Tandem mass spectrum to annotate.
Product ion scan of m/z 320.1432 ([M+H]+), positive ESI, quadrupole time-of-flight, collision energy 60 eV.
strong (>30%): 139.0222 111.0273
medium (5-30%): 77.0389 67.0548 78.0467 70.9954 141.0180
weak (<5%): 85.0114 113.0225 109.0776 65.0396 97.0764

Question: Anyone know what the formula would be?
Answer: C16H21N3O2S
Question: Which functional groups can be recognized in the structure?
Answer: amide; thiophene; pyrazole
Question: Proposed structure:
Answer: Cc1cc(C(=O)NC2CCOC2c2cnn(C)c2C)c(C)s1
